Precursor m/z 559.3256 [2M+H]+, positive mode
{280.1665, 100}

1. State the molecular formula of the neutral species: C14H21N3O3
2. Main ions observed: 280.1665 C14H22N3O3+
3. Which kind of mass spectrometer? Bruker timsTOF Pro 2
4. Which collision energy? 20 eV
5. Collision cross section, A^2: 221.2
